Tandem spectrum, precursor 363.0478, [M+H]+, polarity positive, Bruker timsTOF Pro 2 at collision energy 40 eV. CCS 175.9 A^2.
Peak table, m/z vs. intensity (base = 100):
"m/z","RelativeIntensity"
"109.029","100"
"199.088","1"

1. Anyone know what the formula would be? C16H14N2O4S2
2. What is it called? 2-methyl-N-[2-(thiophene-2-sulfonamido)phenyl]furan-3-carboxamide
3. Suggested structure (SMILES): Cc1occc1C(=O)Nc1ccccc1NS(=O)(=O)c1cccs1
